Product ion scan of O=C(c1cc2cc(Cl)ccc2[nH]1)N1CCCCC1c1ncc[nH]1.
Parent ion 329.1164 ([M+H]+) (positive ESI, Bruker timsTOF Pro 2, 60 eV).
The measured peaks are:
abundant, over 30%: m/z 123.0003 150.0112 [C8H5ClN+] 84.0819 [C5H10N+] 178.0062 [C9H5ClNO+]
less abundant, 5 to 30%: m/z 135.0924 [C8H11N2+] 107.0613 [C6H7N2+] 81.0459 [C4H5N2+] 120.0699 119.0614 69.0462 [C3H5N2+] 106.0537 108.0688 [C6H8N2+]
